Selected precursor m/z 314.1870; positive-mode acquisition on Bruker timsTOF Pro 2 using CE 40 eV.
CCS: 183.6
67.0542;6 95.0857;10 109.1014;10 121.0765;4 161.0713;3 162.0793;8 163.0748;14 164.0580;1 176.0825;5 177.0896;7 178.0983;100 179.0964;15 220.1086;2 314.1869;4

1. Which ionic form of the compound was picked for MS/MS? [M+H]+
2. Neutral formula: C18H23N3O2
3. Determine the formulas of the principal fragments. 178.0983 C9H12N3O+, 109.1014 C8H13+, 95.0857 C7H11+
4. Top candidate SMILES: Cn1c(=O)n(C)c2cc(NC(=O)CC3CC4CCC3C4)ccc21
